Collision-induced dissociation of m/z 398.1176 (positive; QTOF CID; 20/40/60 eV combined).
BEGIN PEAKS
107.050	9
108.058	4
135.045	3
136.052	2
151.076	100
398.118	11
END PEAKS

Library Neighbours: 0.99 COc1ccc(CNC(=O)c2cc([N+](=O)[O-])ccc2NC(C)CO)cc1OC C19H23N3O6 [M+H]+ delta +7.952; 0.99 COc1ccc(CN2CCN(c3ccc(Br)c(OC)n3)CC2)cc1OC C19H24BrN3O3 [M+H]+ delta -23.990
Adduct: [M+H]+
Formula: C20H19N3O4S
Precursor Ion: C20H20N3O4S+
Fragments: 151.076 C9H11O2+; 135.045 C8H7O2+; 107.050 C7H7O+
Diagnostic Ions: 107.050 = hydroxybenzyl
Groups: lactam; methoxy; benzene ring; thiazole
Smiles: COc1ccc(CNc2nc(-c3ccc4c(c3)NC(=O)CO4)cs2)cc1OC
